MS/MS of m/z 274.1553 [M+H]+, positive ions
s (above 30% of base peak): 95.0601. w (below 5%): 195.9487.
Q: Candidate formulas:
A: C7H21ClFN7O (0.0 ppm), C15H19N3O2 (+1.1 ppm), C13H24NO3P (-5.0 ppm); 8 CHNOPSFCl formulas within 5 ppm
Q: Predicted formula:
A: C15H19N3O2
Q: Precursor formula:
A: C15H20N3O2+
Q: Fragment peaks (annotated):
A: 95.0601 C5H7N2+
Q: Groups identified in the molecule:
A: carboxylic acid; tertiary amine; benzene ring; pyrazole
Q: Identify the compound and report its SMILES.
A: Cc1ccccc1C(C(=O)O)N(C)Cc1cnn(C)c1
Q: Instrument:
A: Orbitrap ID-X
Q: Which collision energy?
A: 20% (normalized)
